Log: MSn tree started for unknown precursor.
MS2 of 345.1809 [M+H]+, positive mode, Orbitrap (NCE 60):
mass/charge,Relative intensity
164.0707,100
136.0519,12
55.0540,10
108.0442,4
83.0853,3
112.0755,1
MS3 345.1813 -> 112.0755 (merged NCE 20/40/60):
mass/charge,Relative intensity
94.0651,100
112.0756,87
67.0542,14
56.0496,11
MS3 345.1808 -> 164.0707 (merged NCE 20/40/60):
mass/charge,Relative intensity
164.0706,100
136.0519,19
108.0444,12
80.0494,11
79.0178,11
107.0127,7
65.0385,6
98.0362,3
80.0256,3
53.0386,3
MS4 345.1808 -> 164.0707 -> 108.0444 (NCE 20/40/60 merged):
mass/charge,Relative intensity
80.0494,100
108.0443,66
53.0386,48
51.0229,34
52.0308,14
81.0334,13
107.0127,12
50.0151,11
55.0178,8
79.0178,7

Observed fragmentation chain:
C19H25N2O4+ -(C13H15NO3)-> C6H10NO+
C19H25N2O4+ -(C10H15NO2)-> C9H10NO2+ -(C3H4O)-> C6H6NO+
Formula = C19H24N2O4
Smiles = CC(NC(=O)C1CC(=O)N(c2ccc3c(c2)OCCO3)C1)C1CCC1
